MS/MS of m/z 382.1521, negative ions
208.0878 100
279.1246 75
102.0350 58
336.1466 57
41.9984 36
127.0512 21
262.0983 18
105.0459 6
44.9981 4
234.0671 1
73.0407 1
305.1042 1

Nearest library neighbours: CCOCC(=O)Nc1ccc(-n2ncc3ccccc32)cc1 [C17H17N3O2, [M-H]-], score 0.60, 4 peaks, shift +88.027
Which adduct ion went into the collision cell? [M+HCOO]-
State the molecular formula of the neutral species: C18H19N5O2
Which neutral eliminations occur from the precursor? CH2O2 (formic acid from the adduct) to 336.1466
What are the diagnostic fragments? 41.9984 = cyanate
Give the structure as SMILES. CNC(=O)NCCC(=O)Nc1ccc(-n2ncc3ccccc32)cc1
Instrument: Orbitrap ID-X, MSn scans merged into one pseudo-MS2
CE: NCE 15/20/40/60 merged
